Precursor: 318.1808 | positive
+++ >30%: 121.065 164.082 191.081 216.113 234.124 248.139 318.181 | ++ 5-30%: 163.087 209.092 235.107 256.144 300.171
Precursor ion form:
[M+H]+
Mass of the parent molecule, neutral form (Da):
317.1739
What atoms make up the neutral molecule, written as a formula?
C17H23N3O3
Neutral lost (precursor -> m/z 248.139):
C4H6O
Compute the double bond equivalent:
8
Structural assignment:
CC(C)C(=O)Nc1cc(C(=O)N2CCOCC2C2CC2)ccn1
Which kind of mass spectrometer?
Orbitrap ID-X
CE:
NCE 30
